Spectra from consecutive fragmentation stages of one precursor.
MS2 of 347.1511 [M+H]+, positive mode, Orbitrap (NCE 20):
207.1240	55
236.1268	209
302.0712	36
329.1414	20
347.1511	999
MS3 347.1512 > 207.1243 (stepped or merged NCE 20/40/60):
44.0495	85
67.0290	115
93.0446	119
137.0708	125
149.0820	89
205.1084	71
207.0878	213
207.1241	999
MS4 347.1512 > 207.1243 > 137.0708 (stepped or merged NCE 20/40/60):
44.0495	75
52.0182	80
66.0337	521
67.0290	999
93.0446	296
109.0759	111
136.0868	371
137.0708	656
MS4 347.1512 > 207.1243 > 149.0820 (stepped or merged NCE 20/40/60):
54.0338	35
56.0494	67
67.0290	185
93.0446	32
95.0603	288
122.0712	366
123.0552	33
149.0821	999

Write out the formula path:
C17H20FN4O3+ -(C7H5FO2)-> C10H15N4O+ -(C3H6O)-> C7H9N4+
Question: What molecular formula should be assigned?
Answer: C17H19FN4O3
Question: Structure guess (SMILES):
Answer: CC(Oc1ccc(F)cc1)C(=O)Nc1cc(N2CCOCC2)ncn1
